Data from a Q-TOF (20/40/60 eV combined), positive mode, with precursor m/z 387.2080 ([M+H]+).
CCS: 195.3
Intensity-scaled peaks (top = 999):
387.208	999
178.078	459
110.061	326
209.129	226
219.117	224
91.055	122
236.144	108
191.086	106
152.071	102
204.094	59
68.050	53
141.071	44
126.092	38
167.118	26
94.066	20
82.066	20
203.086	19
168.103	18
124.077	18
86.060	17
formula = C25H26N2O2
smiles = Cc1noc(C)c1CCC(=O)NCC1CC2c3ccccc3C1c1ccccc12
